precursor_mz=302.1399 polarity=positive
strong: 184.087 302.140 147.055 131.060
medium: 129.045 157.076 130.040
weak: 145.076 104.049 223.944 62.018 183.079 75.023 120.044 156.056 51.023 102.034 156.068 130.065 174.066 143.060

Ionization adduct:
[M+H]+
Identify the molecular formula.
C18H15N5
Give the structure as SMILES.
c1ccc2nc(N3CC(n4cnc5ccccc54)C3)cnc2c1
Which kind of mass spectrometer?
Orbitrap ID-X, MSn scans merged into one pseudo-MS2
CE:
stepped or merged NCE 20/30/40/60
